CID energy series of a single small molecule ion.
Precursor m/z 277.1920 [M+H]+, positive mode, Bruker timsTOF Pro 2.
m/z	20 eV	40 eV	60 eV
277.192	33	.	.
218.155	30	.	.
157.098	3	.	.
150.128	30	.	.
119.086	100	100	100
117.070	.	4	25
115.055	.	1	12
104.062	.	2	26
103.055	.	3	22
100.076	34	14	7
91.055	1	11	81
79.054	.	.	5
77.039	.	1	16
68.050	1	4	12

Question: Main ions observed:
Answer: 218.155 C14H20NO+; 150.128 C10H16N+; 119.086 C9H11+; 117.070 C9H9+; 115.055 C9H7+; 104.062 C8H8+; 103.055 C8H7+; 100.076 C5H10NO+
Question: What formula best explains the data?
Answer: C16H24N2O2
Question: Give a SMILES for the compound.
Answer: COC1CNC(C(=O)N(C)Cc2cc(C)ccc2C)C1
